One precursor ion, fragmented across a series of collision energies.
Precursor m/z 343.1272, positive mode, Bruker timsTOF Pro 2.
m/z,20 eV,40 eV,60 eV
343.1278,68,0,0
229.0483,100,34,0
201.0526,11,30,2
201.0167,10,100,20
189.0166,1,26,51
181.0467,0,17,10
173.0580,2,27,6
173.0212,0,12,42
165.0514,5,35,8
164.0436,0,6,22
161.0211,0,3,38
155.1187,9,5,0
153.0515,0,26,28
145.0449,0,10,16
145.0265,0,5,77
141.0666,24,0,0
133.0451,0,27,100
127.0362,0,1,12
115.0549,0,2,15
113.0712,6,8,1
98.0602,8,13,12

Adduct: [M+H]+
Fragments: 229.0483 C11H8F3O2+, 201.0526 C10H8F3O+, 201.0167 C9H4F3O2+, 189.0166 C8H4F3O2+, 173.0580 C9H8F3+, 173.0212 C8H4F3O+, 165.0514 C10H7F2+, 164.0436 C10H6F2+
Formula: C16H17F3N2O3
Smiles: C=CCOc1ccc(C(F)(F)F)cc1C(=O)N1CCC(C(N)=O)C1
